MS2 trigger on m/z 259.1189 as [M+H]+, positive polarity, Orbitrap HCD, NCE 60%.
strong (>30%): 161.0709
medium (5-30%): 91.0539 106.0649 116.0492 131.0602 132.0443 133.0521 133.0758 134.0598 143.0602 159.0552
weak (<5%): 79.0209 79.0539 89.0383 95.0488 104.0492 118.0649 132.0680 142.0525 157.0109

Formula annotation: C13H14N4O2
Proposed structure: CCc1nc(CNc2cccc3c2C(=O)NC3)no1
